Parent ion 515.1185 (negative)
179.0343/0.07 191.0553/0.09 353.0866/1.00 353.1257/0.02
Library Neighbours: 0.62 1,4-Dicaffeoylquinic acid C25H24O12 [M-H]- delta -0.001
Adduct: [M-H]-
Neutral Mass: 516.1268
Candidate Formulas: C20H24F4O11 (+0.6 ppm), C27H24ClF3N2OS (+1.5 ppm), C25H24O12 (-1.9 ppm), C14H26ClF4N6O6P (-3.6 ppm); 285 CHNOPSFCl formulas within 5 ppm
Formula: C25H24O12
Precursor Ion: C25H23O12-
Neutral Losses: C9H6O3 (a caffeoyl unit) to 353.0866
Class: Alcohols and polyols
Np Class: Shikimates and Phenylpropanoids / Phenylpropanoids (C6-C3)
Smiles: C1C(OC(=O)C=Cc2ccc(O)c(O)c2)C(O)C(OC(=O)C=Cc2ccc(O)c(O)c2)CC1(O)C(=O)O
Name: Dicaffeoylquinic acid
Instrument: Orbitrap ID-X
Collision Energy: NCE 20
